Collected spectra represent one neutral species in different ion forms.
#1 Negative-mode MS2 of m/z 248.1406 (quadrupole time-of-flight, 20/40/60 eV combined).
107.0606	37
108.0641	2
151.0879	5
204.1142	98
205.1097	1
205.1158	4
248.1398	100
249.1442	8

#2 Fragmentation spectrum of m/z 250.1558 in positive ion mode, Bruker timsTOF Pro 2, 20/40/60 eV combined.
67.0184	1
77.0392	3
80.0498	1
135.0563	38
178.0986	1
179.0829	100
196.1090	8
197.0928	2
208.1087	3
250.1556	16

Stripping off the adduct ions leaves 249.1479 from 248.1406 as [M-H]-, 249.1485 from 250.1558 as [M+H]+.
Formula	C13H19N3O2
Fragments	from the [M+H]+ precursor, 196.1090 C9H14N3O2+; 179.0829 C9H11N2O2+; 135.0563 C7H7N2O+
Smiles	CC1Cc2c(C(=O)NCC3CC3)n[nH]c2C(C)O1
